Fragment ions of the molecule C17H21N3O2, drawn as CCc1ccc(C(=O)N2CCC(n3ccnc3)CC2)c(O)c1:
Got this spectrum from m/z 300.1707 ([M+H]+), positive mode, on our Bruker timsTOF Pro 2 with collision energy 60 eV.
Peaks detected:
Dominant, > 30 %: 149.061 [C9H9O2+], 77.039 [C6H5+]
Intermediate, 5–30 %: 134.037, 103.055 [C8H7+], 91.055 [C7H7+], 84.081 [C5H10N+], 69.045 [C3H5N2+]
Ion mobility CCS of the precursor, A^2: 169.8
